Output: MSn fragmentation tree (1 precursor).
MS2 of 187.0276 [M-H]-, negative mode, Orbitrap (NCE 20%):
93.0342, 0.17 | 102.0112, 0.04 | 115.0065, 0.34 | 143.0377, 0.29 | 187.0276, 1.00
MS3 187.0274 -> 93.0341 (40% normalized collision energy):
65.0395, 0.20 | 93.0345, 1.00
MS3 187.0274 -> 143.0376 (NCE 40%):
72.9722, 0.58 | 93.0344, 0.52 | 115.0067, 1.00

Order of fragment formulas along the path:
C7H8ClN2O2- -(CO2)-> C6H8ClN2-
1. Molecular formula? C7H9ClN2O2
2. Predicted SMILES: Cc1nn(C(C)C(=O)O)cc1Cl
